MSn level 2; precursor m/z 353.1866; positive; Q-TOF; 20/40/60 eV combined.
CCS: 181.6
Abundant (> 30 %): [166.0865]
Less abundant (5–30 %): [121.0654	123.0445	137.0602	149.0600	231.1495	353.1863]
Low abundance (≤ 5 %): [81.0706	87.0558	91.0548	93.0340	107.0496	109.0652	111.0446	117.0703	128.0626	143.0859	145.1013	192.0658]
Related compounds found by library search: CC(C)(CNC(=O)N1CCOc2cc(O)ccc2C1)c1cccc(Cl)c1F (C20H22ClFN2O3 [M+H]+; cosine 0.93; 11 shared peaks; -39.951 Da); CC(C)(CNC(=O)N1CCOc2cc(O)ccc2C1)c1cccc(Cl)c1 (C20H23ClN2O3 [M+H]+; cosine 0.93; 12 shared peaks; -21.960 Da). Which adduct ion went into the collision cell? [M+H]+. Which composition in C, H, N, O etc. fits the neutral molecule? C21H24N2O3. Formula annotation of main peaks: 231.1495 C14H19N2O+, 166.0865 C9H12NO2+, 149.0600 C9H9O2+, 145.1013 C11H13+, 137.0602 C8H9O2+, 123.0445 C7H7O2+, 121.0654 C8H9O+. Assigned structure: C1CN(C(=O)NCC2(C)Cc3ccccc3C2)Cc2ccc(O)cc2O1.
